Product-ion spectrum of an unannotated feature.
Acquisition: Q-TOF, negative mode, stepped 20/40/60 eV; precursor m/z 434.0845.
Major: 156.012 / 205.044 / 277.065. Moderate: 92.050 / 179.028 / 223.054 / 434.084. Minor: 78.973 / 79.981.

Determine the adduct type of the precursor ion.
[M-H]-
Elemental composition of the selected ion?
C19H20N3O5S2-
Deduce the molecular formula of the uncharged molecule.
C19H21N3O5S2
In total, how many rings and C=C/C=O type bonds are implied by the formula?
11
Structure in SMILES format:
Cc1sc2nc(C(C)OC(=O)CCNS(=O)(=O)c3ccccc3)[nH]c(=O)c2c1C
